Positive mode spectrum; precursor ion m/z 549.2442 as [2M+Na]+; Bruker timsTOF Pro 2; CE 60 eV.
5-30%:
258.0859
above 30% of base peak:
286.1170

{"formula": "C13H17N3O3", "groups": "ester, amide, pyrazole", "smiles": "CCOC(=O)c1cn(C)nc1NC(=O)C1CC=CC1", "name": "ethyl 3-(cyclopent-3-ene-1-amido)-1-methyl-1H-pyrazole-4-carboxylate"}
